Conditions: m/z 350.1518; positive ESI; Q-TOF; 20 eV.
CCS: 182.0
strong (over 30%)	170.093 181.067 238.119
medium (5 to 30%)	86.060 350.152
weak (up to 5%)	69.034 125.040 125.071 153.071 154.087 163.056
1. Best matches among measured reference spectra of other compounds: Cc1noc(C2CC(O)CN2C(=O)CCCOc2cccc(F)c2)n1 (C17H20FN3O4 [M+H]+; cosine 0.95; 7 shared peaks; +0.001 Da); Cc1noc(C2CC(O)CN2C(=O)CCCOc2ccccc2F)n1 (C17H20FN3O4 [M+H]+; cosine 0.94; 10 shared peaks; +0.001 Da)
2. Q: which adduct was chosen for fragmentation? [M+H]+
3. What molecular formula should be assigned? C17H20FN3O4
4. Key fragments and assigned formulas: 181.067 C10H10FO2+; 170.093 C7H12N3O2+; 86.060 C4H8NO+
5. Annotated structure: Cc1noc(C2CC(O)CN2C(=O)CCCOc2ccc(F)cc2)n1
